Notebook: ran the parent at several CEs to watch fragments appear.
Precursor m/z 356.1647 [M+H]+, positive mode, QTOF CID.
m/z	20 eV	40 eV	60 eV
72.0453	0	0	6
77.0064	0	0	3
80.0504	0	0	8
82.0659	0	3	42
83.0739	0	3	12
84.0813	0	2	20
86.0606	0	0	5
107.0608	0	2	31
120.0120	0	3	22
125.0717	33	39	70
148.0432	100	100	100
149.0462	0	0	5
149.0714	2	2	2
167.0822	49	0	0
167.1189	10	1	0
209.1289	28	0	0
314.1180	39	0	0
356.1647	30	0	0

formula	C16H25N3O4S
smiles	Cc1cnc(OC(C)C)c(NC(=O)CC2CS(=O)(=O)CCN2C)c1
